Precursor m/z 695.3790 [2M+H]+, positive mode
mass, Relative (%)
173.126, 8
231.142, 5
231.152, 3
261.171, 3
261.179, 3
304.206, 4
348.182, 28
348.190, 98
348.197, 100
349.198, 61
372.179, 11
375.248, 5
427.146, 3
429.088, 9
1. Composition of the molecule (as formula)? C18H25N3O4
2. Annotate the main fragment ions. 348.190 C18H26N3O4+
3. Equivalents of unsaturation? 8
4. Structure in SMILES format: CC(=O)N(CC(=O)O)C1CCCN(C(=O)Cc2ccc(C)nc2)CC1
5. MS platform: Bruker timsTOF Pro 2
6. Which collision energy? 40 eV
7. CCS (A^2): 251.4
